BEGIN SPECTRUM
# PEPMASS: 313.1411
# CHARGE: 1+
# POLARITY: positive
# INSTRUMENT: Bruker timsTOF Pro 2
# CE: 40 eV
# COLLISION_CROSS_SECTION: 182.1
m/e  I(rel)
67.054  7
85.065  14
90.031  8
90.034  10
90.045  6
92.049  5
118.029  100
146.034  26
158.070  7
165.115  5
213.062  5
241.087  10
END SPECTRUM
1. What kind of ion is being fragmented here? [M+H]+
2. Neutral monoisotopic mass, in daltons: 312.1335
3. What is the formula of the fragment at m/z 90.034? C6H4N+
4. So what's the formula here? C15H16N6O2
5. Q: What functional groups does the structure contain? amide, benzene ring, pyrazole
6. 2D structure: O=C(Nc1cnn(CC2CCCO2)c1)c1ccc2[nH]nnc2c1
7. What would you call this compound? N-{1-[(oxolan-2-yl)methyl]-1H-pyrazol-4-yl}-1H-1,2,3-benzotriazole-5-carboxamide
